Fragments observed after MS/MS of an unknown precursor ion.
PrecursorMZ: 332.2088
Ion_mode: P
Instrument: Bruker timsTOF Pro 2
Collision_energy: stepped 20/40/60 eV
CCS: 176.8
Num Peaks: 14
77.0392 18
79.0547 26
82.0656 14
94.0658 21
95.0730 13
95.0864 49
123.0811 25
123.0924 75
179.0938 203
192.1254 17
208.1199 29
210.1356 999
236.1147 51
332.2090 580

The [M+H]+ assignment implies a neutral mass of 332.2088 - 1.0073 = 331.2015 Da.
10 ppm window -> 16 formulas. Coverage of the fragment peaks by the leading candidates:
C17H25N5O2 +2.1 ppm, 100%
C15H30N3O3P -2.9 ppm, 100%
C16H30ClN3O2 -3.4 ppm, 99%
Equal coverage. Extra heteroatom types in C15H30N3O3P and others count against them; C17H25N5O2 stands (+2.1 ppm, RDBE 8).
Annotated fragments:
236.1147 C10H14N5O2+, loss of C7H12
210.1356 C9H16N5O+, loss of C8H10O
179.0938 C8H11N4O+, loss of C9H15NO
95.0864 C7H11+, loss of C10H15N5O2
Each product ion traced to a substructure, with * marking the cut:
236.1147 *C(=O)N1CCC(c2n[nH]c(C(=O)NC)n2)CC1
210.1356 *N1CCC(c2n[nH]c(C(=O)NC)n2)CC1
95.0864 *C1CC1C1CCC1
Spectrum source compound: CNC(=O)c1nc(C2CCN(C(=O)C3CC3C3CCC3)CC2)n[nH]1, C17H25N5O2.
